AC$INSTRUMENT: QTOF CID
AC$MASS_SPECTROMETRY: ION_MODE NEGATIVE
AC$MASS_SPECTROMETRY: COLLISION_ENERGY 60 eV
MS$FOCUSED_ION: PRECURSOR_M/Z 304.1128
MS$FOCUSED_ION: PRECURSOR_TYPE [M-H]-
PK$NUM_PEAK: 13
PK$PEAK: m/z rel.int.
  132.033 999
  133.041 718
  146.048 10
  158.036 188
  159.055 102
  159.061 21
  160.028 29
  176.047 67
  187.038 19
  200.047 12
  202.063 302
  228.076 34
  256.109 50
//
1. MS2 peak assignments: 256.109 C14H14N3O2-, 228.076 C12H10N3O2-, 202.063 C10H8N3O2-, 176.047 C8H6N3O2-, 158.036 C8H4N3O-, 133.041 C7H5N2O-, 132.033 C7H4N2O-
2. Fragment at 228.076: C12H10N3O2-
3. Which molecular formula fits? C15H19N3O2S
4. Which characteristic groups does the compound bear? amide; thioether; benzene ring; imidazole
5. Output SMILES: CSC1CCCC(NC(=O)c2ccc3[nH]c(=O)[nH]c3c2)C1
